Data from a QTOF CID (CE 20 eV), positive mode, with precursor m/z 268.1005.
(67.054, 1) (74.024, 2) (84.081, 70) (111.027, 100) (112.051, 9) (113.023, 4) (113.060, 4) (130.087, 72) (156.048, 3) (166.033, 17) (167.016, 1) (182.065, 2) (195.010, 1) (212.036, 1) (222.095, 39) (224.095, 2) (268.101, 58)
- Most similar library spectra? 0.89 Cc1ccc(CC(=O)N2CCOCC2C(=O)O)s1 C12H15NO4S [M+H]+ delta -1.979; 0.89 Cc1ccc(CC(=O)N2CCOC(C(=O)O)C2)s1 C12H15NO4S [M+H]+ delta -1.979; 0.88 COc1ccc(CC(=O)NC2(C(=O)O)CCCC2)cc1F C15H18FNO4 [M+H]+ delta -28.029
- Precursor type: [M+H]+
- Formula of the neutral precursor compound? C13H17NO3S
- Please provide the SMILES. Cc1ccc(CC(=O)NC(CC2CC2)C(=O)O)s1
